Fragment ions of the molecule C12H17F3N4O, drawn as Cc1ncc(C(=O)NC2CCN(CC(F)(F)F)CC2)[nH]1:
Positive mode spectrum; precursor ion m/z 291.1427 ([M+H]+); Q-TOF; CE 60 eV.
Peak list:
+++ over 30%: 109.0403 [C5H5N2O+] 110.0244 | ++ 5 to 30%: 81.0451 [C4H5N2+] 83.0107 [C2H2F3+] 92.0309 [C3H4F2N+] 112.0375 [C3H5F3N+] 138.0533 [C5H7F3N+] 166.0846 [C7H11F3N+]
Ion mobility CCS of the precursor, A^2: 160.9
